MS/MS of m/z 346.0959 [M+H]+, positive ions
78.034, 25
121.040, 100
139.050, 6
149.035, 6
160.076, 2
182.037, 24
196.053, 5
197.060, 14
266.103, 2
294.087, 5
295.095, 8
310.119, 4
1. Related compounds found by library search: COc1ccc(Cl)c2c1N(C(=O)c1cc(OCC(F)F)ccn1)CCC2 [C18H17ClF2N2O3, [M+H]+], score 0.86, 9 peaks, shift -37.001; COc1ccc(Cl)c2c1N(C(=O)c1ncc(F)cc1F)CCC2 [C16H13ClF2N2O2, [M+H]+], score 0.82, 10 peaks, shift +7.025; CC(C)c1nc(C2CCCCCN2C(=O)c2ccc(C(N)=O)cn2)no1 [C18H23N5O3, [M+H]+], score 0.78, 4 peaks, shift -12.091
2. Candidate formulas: C17H16ClN3O3 (+1.8 ppm), C15H20FNO3S2 (+5.1 ppm), C15H13ClFN7 (-5.4 ppm), C9H21FN5O2PS2 (+8.1 ppm); 86 CHNOPSFCl formulas within 10 ppm
3. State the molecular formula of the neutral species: C17H16ClN3O3
4. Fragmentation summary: 310.119 C17H16N3O3+; 295.095 C16H13N3O3+; 294.087 C16H12N3O3+; 196.053 C10H11ClNO+; 182.037 C9H9ClNO+; 149.035 C7H5N2O2+; 121.040 C6H5N2O+; 78.034 C5H4N+
5. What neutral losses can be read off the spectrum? ClH (hydrogen chloride) to 310.119
6. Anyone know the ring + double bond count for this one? 11
7. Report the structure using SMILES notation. COc1ccc(Cl)c2c1N(C(=O)c1ccc(C(N)=O)cn1)CCC2
8. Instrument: Bruker timsTOF Pro 2
9. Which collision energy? 40 eV
10. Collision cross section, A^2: 180.0
